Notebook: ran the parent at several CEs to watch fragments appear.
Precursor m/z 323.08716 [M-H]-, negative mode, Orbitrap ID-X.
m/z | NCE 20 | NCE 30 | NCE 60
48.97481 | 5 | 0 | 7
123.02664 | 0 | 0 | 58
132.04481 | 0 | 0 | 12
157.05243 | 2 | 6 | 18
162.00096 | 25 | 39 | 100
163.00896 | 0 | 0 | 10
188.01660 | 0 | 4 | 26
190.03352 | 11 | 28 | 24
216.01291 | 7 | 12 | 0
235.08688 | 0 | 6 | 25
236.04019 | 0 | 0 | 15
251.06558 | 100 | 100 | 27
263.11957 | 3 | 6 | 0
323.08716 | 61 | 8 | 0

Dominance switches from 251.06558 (C15H11N2S-) to 162.00096 (C8H4NOS-) across the collision energy range.
{"fragments": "251.06558 C15H11N2S-; 236.04019 C14H8N2S-; 235.08688 C15H11N2O-; 216.01291 C11H6NO2S-; 190.03352 C10H8NOS-; 188.01660 C10H6NOS-; 163.00896 C8H5NOS-; 162.00096 C8H4NOS-", "formula": "C18H16N2O2S", "smiles": "Cc1ccc(N2C(=O)CCSC23C(=O)Nc2ccccc23)cc1"}
